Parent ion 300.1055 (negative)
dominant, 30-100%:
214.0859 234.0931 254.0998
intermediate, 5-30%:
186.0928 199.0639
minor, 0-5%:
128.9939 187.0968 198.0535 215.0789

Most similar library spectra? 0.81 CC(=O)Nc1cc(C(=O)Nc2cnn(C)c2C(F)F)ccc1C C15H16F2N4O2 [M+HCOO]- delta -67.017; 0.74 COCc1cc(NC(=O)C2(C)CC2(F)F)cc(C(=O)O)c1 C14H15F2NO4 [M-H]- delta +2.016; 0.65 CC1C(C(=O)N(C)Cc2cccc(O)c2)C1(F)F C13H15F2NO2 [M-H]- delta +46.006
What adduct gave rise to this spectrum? [M+HCOO]-
Possible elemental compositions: C13H15F2NO2 (+0.8 ppm), C8H21N3O2S2 (-0.9 ppm), C16H14FNO (+5.3 ppm), C9H22NO3PS (+5.9 ppm), C7H18ClN5O3 (-9.9 ppm); 16 CHNOPSFCl formulas within 10 ppm
Which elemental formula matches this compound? C13H15F2NO2
What's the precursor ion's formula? C14H16F2NO4-
Main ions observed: 254.0998 C13H14F2NO2-, 234.0931 C13H13FNO2-, 214.0859 C13H12NO2-, 199.0639 C12H9NO2-, 186.0928 C12H12NO-
Structure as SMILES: COc1cccc(C(=O)NCC2CC(F)(F)C2)c1
Identify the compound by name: N-[(3,3-difluorocyclobutyl)methyl]-3-methoxybenzamide
Instrument: Bruker timsTOF Pro 2
Collision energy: 20 eV
CCS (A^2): 166.1
